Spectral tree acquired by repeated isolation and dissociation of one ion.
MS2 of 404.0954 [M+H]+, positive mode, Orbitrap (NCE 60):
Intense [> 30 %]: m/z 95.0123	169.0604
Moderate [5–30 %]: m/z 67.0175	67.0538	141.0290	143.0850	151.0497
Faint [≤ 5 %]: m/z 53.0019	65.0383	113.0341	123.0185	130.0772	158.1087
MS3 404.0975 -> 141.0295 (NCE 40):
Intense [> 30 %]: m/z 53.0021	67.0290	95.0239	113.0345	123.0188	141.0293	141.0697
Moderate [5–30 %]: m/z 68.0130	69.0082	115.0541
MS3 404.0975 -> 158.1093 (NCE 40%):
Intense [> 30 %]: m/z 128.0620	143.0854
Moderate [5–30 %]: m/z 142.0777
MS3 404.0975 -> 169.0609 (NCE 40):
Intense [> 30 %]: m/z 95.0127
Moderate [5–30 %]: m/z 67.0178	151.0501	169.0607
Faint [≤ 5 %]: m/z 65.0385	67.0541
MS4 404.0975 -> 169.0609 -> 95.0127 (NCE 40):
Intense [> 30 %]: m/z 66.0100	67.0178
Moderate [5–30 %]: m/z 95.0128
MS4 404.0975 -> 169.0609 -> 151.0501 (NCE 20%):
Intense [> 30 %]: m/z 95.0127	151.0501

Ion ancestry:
C19H23BrN3O2+ -(C7H9BrN3O2)-> C12H14+
formula	C19H22BrN3O2
smiles	CCn1nc(C(=O)N2CCC(C)(c3ccc(Br)cc3)CC2)ccc1=O
